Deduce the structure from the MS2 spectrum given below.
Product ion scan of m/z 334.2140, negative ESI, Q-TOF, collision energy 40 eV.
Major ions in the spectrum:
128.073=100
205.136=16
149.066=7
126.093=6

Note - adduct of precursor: [M-H]-
Empirical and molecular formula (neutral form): C18H29N3O3
Compound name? (2R)-1-{3-[3,5-dimethyl-1-(2-methylpropyl)-1H-pyrazol-4-yl]propanoyl}piperidine-2-carboxylic acid
Q: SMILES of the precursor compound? Cc1nn(CC(C)C)c(C)c1CCC(=O)N1CCCCC1C(=O)O
